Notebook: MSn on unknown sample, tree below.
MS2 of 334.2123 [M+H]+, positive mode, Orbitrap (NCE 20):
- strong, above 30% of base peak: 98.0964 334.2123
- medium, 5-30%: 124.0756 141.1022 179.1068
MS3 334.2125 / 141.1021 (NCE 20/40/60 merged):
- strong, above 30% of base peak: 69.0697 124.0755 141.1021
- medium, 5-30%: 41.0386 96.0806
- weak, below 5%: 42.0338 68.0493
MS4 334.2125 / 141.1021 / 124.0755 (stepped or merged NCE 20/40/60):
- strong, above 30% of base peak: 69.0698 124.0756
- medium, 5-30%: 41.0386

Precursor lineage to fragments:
C18H28N3O3+, minus C11H15NO2 gives C7H13N2O+, minus H3N gives C7H10NO+
Which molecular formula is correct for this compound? C18H27N3O3
SMILES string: CCOc1ccc(C=NNC(=O)CN2CCCCC2)cc1OCC
